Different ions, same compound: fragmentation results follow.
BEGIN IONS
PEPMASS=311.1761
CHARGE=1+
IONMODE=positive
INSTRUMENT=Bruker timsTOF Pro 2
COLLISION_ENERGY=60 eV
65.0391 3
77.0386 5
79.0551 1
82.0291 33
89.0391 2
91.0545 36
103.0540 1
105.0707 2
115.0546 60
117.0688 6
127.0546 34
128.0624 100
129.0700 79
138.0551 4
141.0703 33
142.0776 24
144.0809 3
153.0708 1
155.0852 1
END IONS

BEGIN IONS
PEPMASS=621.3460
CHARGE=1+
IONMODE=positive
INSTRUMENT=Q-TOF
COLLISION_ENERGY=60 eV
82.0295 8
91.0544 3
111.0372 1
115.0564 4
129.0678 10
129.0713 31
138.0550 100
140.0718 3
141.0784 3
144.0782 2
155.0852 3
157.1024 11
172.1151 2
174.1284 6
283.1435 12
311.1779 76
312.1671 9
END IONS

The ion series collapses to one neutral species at 310.1688 from 311.1761 as [M+H]+, 310.1694 from 621.3460 as [2M+H]+.
Question: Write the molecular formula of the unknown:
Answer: C19H22N2O2
Question: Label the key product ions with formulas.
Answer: from the [2M+H]+ precursor, 174.1284 C12H16N+, 157.1024 C12H13+, 138.0550 C7H8NO2+, 129.0713 C10H9+, 82.0295 C4H4NO+
Question: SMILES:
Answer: CCc1onc(C)c1C(=O)N1Cc2ccccc2C2(CCC2)C1
